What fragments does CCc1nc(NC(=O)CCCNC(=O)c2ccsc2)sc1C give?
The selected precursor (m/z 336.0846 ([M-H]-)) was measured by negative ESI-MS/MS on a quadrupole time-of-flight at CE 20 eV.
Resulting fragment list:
  141.049:1.000
  336.085:0.785
  194.028:0.720
  166.033:0.064
